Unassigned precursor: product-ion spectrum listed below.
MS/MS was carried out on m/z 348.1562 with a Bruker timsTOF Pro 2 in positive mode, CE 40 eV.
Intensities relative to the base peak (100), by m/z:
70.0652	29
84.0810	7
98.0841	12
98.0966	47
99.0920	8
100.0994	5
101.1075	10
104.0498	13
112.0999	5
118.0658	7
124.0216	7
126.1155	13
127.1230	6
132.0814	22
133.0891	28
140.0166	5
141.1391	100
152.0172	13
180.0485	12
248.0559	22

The [M+H]+ assignment implies a neutral mass of 348.1562 - 1.0073 = 347.1489 Da.
formula_candidates=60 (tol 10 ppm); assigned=C15H23F2N3O2S; error=+2.9 ppm; rdbe=5
What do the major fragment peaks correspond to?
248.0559 C10H12F2NO2S+, loss of C5H12N2
141.1391 C8H17N2+, loss of C7H7F2NO2S
133.0891 C9H11N+, loss of C6H13F2N2O2S
126.1155 C7H14N2+, loss of C8H10F2NO2S
104.0498 C7H6N+, loss of C8H18F2N2O2S
101.1075 C5H13N2+, loss of C10H11F2NO2S
98.0966 C6H12N+, loss of C9H12F2N2O2S
98.0841 C5H10N2+, loss of C10H14F2NO2S
70.0652 C4H8N+, loss of C11H16F2N2O2S
Which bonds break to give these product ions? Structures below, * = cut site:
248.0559 *C(C)CNc1ccccc1S(=O)(=O)C(F)F
141.1391 *CC(C)N1CCN(C)CC1
133.0891 *c1ccccc1NCC(*)C
126.1155 *C(C)N1CCN(C)CC1
Conclusion: 2-difluoromethanesulfonyl-N-[2-(4-methylpiperazin-1-yl)propyl]aniline, C15H23F2N3O2S, CC(CNc1ccccc1S(=O)(=O)C(F)F)N1CCN(C)CC1.
